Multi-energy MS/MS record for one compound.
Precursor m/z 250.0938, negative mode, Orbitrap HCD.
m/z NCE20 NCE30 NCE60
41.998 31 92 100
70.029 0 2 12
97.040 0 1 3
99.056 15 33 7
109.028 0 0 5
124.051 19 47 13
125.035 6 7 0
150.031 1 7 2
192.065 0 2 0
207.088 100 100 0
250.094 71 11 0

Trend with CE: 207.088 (C9H11N4O2-) dominant early, 41.998 (CNO-) dominant late.
Which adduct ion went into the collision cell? [M-H]-
Anyone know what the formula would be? C10H13N5O3
Structure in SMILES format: N1(C(=O)Nc2ccnc(OC)n2)CCNC(=O)C1
